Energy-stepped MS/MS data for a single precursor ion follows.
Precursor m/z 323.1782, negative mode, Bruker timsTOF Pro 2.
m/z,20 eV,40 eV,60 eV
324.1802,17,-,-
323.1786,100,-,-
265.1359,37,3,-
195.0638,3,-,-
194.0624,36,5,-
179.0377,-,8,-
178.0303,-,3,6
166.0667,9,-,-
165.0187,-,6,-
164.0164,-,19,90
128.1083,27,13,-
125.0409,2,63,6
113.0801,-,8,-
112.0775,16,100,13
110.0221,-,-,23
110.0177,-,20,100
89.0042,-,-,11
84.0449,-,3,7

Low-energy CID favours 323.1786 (C17H24FN2O3-), whereas high-energy CID favours 110.0177 (C6H3FO-).
Precursor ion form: [M-H]-
Fragmentation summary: 265.1359 C14H18FN2O2-; 194.0624 C10H9FNO2-; 128.1083 C7H14NO-; 125.0409 C7H6FO-; 112.0775 C6H10NO-; 110.0177 C6H3FO-
Elemental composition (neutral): C17H25FN2O3
Give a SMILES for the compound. COc1cc(C(C)NC(=O)N2CCCC2C(C)(C)O)ccc1F
